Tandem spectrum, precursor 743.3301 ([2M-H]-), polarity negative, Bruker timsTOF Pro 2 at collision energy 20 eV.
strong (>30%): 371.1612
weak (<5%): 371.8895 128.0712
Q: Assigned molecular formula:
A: C20H24N2O5
Q: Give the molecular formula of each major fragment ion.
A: 371.1612 C20H23N2O5-
Q: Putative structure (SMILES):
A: O=C(Cc1ccc(OCc2c(C)noc2C)cc1)N1CCCCC1C(=O)O
